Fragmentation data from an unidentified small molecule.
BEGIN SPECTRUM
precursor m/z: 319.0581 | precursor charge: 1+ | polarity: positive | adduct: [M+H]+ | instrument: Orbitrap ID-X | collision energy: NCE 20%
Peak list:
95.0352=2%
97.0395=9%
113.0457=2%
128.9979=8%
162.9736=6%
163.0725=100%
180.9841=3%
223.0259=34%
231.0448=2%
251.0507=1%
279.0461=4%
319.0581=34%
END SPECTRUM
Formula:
C10H9F3N6OS
Translate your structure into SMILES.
N(C(=O)C(C)SC(F)(F)F)c1ncnn1-c1ncccn1
